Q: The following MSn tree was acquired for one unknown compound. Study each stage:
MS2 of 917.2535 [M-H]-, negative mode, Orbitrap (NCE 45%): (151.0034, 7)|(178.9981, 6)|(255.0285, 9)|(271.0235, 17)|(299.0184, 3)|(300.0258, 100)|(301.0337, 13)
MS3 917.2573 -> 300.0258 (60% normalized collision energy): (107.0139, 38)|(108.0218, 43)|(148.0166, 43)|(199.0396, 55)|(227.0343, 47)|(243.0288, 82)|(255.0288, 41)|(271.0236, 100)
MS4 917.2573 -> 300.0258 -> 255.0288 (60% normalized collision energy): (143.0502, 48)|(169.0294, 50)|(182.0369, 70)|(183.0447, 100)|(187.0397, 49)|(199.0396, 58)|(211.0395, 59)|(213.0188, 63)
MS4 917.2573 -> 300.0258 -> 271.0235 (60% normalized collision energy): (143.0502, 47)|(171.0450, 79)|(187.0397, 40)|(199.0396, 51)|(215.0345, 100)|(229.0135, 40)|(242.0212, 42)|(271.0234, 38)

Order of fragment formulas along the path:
C39H49O25- -(C24H41O18)-> C15H8O7- -(CHO2)-> C14H7O5-
C39H49O25- -(C24H41O18)-> C15H8O7- -(CHO)-> C14H7O6-
Q: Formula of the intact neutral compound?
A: C39H50O25
Q: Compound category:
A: Flavonoids / Flavonoid glycosides
Q: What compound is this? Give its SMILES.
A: CC1OC(OCC2OC(Oc3c(-c4ccc(O)c(O)c4)oc4cc(O)cc(O)c4c3=O)C(OC3OC(C)C(O)C(OC4OC(CO)C(O)C(O)C4O)C3O)C(O)C2O)C(O)C(O)C1O
Q: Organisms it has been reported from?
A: Monteverdia aquifolia
